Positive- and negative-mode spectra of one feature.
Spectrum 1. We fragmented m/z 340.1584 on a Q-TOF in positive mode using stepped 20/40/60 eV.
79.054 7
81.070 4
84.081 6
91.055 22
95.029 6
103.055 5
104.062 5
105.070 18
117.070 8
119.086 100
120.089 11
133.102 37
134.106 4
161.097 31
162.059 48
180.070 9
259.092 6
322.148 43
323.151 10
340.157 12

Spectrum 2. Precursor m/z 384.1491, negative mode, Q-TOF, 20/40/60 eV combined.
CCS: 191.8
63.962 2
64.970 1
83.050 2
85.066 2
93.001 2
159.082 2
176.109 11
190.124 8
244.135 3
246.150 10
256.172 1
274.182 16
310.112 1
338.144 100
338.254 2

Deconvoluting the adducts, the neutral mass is 339.1511 from 340.1584 as [M+H]+, 339.1509 from 384.1491 as [M+HCOO]-.
Predicted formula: C17H25NO4S. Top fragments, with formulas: from the [M+HCOO]- precursor, 338.144 C17H24NO4S-; 274.182 C17H24NO2-; 246.150 C15H20NO2-; 190.124 C12H16NO-; 176.109 C11H14NO-. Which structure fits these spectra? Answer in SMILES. CCc1ccc(CCC(=O)NCC2(O)CCS(=O)(=O)CC2)cc1.
